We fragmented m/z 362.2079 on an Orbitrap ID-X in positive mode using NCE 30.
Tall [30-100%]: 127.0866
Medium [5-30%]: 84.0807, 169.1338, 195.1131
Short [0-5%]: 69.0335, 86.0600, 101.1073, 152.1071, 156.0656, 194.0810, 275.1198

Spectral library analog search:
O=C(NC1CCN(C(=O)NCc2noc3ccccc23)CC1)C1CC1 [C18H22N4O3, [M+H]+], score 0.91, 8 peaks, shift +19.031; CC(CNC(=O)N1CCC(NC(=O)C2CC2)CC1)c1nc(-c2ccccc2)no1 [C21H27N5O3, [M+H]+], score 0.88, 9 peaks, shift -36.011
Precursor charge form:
[M+H]+
Possible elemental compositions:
C19H27N3O4 (+1.3 ppm), C22H26F3N (-3.1 ppm), C14H28ClN7O2 (+3.7 ppm), C14H27F4N3O3 (+4.9 ppm); 19 CHNOPSFCl formulas within 5 ppm
Suggest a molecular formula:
C19H27N3O4
Label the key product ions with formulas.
195.1131 C10H15N2O2+, 169.1338 C9H17N2O+, 127.0866 C6H11N2O+, 84.0807 C5H10N+, 69.0335 C4H5O+
Which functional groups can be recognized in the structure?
amide; methoxy; urea; benzene ring; piperidine
Candidate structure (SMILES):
CCOc1cc(NC(=O)N2CCC(NC(=O)C3CC3)CC2)ccc1OC
